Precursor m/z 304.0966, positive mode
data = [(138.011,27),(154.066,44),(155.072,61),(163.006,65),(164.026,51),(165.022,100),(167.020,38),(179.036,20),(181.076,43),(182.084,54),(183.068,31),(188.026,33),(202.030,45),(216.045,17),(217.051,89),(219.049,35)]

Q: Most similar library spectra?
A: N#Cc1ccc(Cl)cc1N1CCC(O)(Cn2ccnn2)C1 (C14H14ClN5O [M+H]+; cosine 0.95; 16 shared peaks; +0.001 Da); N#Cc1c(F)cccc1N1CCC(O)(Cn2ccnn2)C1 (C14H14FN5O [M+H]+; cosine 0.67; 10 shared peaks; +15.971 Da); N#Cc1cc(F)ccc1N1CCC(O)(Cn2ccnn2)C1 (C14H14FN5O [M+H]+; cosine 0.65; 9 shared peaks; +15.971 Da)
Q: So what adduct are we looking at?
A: [M+H]+
Q: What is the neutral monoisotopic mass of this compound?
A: 303.0887
Q: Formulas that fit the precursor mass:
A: C14H14ClN5O (+2.1 ppm), C10H22ClNO5S (-4.6 ppm), C9H14ClF4N5 (+6.4 ppm), C11H20ClF2NO2S (+7.2 ppm), C8H19Cl2N5O3 (+9.3 ppm); 55 CHNOPSFCl formulas within 10 ppm
Q: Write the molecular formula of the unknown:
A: C14H14ClN5O
Q: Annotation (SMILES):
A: N#Cc1cc(Cl)ccc1N1CCC(O)(Cn2ccnn2)C1
Q: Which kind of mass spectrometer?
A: Bruker timsTOF Pro 2
Q: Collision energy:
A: 40 eV
Q: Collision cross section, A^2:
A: 167.3
